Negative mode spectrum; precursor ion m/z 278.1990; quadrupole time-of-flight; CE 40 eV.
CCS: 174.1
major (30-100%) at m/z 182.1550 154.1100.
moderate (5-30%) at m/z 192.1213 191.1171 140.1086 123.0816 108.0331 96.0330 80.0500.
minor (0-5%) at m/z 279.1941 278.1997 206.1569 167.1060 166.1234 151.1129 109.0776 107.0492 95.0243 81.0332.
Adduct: [M-H]-
Formula: C14H25N5O
Name: 2,2,3,3-tetramethyl-N-(propan-2-yl)-N-[2-(2H-1,2,3,4-tetrazol-5-yl)ethyl]cyclopropane-1-carboxamide
Smiles: CC(C)N(CCc1nn[nH]n1)C(=O)C1C(C)(C)C1(C)C
